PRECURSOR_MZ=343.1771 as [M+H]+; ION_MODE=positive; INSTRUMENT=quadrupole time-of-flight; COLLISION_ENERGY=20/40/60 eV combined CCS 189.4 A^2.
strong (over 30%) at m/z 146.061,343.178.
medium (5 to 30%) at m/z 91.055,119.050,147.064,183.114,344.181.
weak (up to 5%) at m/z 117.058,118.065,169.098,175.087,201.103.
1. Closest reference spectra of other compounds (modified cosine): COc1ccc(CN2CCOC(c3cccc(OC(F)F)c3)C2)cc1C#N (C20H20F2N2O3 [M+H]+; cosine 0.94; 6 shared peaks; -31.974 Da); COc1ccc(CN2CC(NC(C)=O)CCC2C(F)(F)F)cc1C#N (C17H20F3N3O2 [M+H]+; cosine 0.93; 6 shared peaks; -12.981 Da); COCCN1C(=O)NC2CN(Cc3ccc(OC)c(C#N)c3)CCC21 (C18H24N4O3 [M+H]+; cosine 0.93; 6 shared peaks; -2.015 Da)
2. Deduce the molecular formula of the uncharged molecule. C18H22N4O3
3. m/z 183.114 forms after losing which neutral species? C9H8N2O
4. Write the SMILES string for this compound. CNC(=O)C1CC(=O)N(C2CN(Cc3ccc(OC)c(C#N)c3)C2)C1
5. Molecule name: 1-{1-[(3-cyano-4-methoxyphenyl)methyl]azetidin-3-yl}-N-methyl-5-oxopyrrolidine-3-carboxamide
